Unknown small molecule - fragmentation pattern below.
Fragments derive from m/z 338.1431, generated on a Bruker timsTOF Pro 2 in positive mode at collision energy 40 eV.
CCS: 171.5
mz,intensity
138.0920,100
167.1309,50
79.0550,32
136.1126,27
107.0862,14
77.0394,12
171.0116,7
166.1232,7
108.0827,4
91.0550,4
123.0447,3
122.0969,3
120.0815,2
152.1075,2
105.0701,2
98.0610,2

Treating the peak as [M+H]+ leaves a neutral of 338.1431 - 1.0073 = 337.1358 Da.
Against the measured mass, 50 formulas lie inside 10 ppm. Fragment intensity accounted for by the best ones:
C14H24FNO5S -0.3 ppm, 100%
C10H23N7O2S2 +1.1 ppm, 100%
C15H17F2N5O2 +2.4 ppm, 100%
C17H23NO4S +3.1 ppm, 100%
C18H16FN5O +5.7 ppm, 100%
Explained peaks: C17H23NO4S ties C10H23N7O2S2. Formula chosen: C17H23NO4S (+3.1 ppm, RDBE 7).
Annotated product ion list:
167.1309 C10H17NO+, loss of C7H7O3S
138.0920 C8H12NO+, loss of C9H12O3S
136.1126 C9H14N+, loss of C8H10O4S
107.0862 C8H11+, loss of C9H13NO4S
79.0550 C6H7+, loss of C11H17NO4S
Parts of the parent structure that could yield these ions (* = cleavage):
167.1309 *N1CCOC2(CC3CCC2C3)C1
107.0862 *CC1(*)CC2CCC1C2
So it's COc1ccccc1S(=O)(=O)N1CCOC2(CC3CCC2C3)C1, which fits C17H23NO4S.
